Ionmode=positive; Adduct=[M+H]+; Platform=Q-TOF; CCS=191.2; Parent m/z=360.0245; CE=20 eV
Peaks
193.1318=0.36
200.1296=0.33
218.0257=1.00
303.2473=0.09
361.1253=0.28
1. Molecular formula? C14H15BrFNO4
2. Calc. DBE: 7
3. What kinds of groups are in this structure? carboxylic acid; amide; benzene ring; aryl fluoride; aryl bromide
4. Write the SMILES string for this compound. Fc1cc(Br)cc(C(=O)N(CC(=O)O)C2CCOCC2)c1
